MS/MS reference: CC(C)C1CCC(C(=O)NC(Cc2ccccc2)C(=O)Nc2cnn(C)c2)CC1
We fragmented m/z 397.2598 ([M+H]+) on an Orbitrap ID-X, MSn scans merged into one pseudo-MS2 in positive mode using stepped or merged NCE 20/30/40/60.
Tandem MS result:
**over 30%** 98.0711 [C4H8N3+],103.0541 [C8H7+],120.0806 [C8H10N+],133.0647 [C9H9O+],191.1064 [C12H15O2+]
**5 to 30%** 69.0696 [C5H9+],77.0385 [C6H5+],91.0541 [C7H7+],95.0490 [C6H7O+],121.0647 [C8H9O+],125.1323 [C9H17+],135.0803 [C9H11O+],147.0803,161.0960 [C11H13O+],163.0752,272.2006 [C18H26NO+]
